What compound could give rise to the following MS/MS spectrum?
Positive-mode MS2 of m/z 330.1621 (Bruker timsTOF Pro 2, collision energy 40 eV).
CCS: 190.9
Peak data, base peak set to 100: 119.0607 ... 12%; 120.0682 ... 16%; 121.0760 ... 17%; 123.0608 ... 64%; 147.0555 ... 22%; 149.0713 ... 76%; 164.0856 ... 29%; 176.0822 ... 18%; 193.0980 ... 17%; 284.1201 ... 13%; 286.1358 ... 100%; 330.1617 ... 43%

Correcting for [M+H]+, the parent compound comes out at 330.1621 - 1.0073 = 329.1548 Da.
My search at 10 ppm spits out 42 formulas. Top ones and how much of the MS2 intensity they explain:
C11H20FN9S +0.6 ppm, 100%
C15H21F2N3O3 -0.8 ppm, 100%
C18H20FN3O2 +2.6 ppm, 100%
Equally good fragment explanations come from C18H20FN3O2 and C11H20FN9S. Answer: C18H20FN3O2, with +2.6 ppm error and RDBE 10.
Product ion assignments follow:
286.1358 C16H17FN3O+, loss of C2H4O
284.1201 C16H15FN3O+, loss of C2H6O
193.0980 C10H13N2O2+, loss of C8H8FN
176.0822 C9H10N3O+, loss of C9H11FO
149.0713 C8H9N2O+, loss of C10H12FNO
147.0555 C8H7N2O+, loss of C10H14FNO
123.0608 C8H8F+, loss of C10H13N3O2
121.0760 C7H9N2+, loss of C11H12FNO2
120.0682 C7H8N2+, loss of C11H13FNO2
Parts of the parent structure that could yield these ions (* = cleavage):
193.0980 *C(=O)c1ccc(N2CCOCC2)nc1
123.0608 *Cc1ccc(C)c(F)c1
The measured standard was N-[(3-fluoro-4-methylphenyl)methyl]-6-(morpholin-4-yl)pyridine-3-carboxamide (C18H20FN3O2), SMILES Cc1ccc(CNC(=O)c2ccc(N3CCOCC3)nc2)cc1F.
